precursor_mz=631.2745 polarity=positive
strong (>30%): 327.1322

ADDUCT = [2M+Na]+
NEUTRAL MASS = 304.1423
FORMULA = C16H20N2O4
INSTRUMENT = Bruker timsTOF Pro 2
COLLISION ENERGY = 20 eV
CCS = 228.1
